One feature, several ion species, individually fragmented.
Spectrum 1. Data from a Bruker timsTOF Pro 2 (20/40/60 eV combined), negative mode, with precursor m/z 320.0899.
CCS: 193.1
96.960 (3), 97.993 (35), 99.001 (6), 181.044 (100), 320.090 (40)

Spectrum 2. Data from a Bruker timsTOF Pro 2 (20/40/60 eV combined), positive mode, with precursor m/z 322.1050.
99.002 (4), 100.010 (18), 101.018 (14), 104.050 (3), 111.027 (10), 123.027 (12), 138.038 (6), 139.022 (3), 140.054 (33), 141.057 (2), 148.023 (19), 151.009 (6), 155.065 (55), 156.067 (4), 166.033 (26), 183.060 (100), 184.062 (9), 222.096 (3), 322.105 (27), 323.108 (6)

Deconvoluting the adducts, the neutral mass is 321.0972 from 320.0899 as [M-H]-, 321.0977 from 322.1050 as [M+H]+.
- Composition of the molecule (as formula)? C15H19N3OS2
- Can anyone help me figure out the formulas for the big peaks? from the [M+H]+ precursor, 183.060 C8H11N2OS+, 166.033 C8H8NOS+, 155.065 C7H11N2S+, 148.023 C8H6NS+, 140.054 C7H10NS+
- State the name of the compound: 2-(1H-imidazol-2-ylsulfanyl)-3-methyl-1-{4H,5H,6H,7H-thieno[3,2-c]pyridin-5-yl}butan-1-one
- Predicted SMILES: CC(C)C(Sc1ncc[nH]1)C(=O)N1CCc2sccc2C1
